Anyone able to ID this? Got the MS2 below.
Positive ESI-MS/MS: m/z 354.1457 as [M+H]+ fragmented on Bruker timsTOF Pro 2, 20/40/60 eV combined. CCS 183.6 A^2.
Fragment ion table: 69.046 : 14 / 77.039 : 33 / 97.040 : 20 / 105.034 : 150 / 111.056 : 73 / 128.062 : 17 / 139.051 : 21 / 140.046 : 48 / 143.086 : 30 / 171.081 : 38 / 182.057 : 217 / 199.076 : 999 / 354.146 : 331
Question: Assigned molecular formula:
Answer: C19H19N3O4
Question: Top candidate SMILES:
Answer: Cc1oc(-c2ccccc2)c(C(=O)N2CCN3C(=O)NC(=O)C3C2)c1C
